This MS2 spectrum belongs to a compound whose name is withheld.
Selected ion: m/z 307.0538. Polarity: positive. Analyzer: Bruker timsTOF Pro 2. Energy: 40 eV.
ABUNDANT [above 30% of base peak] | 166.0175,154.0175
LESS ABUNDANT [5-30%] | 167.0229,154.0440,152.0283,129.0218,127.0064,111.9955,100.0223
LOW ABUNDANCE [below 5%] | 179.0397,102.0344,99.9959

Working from [M+H]+: M = 307.0538 - 1.0073 = 306.0465 Da.
Of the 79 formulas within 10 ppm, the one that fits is C12H11ClN6S (+3.5 ppm, RDBE 10).
Formulas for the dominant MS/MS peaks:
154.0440 C6H8N3S+, loss of C6H4ClN3
152.0283 C6H6N3S+, loss of C6H6ClN3
This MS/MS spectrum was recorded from Clc1ccc2nnc(CNc3nc(C4CC4)ns3)n2c1, which has the formula C12H11ClN6S.
